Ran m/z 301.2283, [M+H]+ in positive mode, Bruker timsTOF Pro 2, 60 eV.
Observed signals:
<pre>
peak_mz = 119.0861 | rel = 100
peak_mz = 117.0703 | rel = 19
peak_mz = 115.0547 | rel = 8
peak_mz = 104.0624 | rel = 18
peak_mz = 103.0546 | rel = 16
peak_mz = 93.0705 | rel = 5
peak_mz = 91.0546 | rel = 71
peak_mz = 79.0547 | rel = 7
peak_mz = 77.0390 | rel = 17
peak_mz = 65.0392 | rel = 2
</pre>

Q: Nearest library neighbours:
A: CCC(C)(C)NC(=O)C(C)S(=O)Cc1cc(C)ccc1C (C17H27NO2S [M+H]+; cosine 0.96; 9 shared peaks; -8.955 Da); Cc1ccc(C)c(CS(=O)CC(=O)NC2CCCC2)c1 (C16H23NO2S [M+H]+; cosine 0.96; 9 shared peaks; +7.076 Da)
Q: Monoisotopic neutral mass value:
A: 300.2202
Q: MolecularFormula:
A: C19H28N2O
Q: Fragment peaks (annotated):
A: 119.0861 C9H11+; 117.0703 C9H9+; 115.0547 C9H7+; 104.0624 C8H8+; 103.0546 C8H7+; 91.0546 C7H7+; 79.0547 C6H7+; 77.0390 C6H5+
Q: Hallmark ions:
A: 91.0546 = benzyl/tropylium, 77.0390 = phenyl
Q: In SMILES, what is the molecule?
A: Cc1cccc(CNC2(C(=O)NCC3CC3)CCCC2)c1C
